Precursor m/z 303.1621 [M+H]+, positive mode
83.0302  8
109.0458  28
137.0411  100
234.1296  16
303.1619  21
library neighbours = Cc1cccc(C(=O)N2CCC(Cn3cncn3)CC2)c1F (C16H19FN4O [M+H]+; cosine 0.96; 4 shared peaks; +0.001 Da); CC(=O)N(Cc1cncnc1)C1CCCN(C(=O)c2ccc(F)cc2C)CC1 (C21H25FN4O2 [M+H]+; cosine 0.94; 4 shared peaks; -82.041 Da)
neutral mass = 302.1543
formula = C16H19FN4O
precursor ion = C16H20FN4O+
fragments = 234.1296 C14H17FNO+, 137.0411 C8H6FO+, 109.0458 C7H6F+
rdbe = 9
smiles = Cc1ccc(F)c(C(=O)N2CCC(Cn3cncn3)CC2)c1
instrument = Bruker timsTOF Pro 2
collision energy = 20/40/60 eV combined
ccs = 170.6
